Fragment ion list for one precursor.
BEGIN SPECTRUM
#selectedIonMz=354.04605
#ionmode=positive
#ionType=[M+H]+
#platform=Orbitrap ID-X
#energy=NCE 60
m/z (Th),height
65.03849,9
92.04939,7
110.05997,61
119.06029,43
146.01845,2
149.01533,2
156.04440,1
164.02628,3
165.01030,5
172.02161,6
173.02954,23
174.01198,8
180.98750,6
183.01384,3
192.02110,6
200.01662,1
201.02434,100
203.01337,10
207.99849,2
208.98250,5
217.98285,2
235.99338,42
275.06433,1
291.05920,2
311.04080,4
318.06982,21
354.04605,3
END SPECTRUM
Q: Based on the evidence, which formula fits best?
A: C18H12ClN3OS
Q: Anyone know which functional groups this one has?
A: benzene ring, pyridine, thiophene, pyrimidine, aryl chloride
Q: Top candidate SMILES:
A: Cc1ccnc(-c2nc3scc(-c4ccccc4Cl)c3c(=O)[nH]2)c1
